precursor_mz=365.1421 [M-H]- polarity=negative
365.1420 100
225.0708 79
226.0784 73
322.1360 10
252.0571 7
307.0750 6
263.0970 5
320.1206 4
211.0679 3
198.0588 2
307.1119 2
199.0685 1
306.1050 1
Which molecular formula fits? C20H19FN4O2. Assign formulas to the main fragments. 322.1360 C19H17FN3O-, 320.1206 C19H15FN3O-, 226.0784 C13H9FN3-. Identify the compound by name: N-[4-(5-fluoro-1H-1,3-benzodiazol-2-yl)phenyl]-1-methyl-2-oxopiperidine-4-carboxamide. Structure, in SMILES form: CN1CCC(C(=O)Nc2ccc(-c3nc4cc(F)ccc4[nH]3)cc2)CC1=O. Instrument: Bruker timsTOF Pro 2. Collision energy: 40 eV. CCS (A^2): 207.9.
